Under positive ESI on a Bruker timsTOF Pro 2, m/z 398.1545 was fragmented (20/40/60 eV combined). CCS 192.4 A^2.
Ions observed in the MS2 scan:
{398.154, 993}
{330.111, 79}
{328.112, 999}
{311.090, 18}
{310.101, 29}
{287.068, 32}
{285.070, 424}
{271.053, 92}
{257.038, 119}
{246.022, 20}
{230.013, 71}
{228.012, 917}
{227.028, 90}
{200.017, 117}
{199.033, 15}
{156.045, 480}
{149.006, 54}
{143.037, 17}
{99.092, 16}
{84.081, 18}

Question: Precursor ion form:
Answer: [M+H]+
Question: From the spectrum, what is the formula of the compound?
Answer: C21H23N3O3S
Question: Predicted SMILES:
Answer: CC(C)C(=O)N1CCCN(C(=O)c2csc(-c3cc4ccccc4o3)n2)CC1
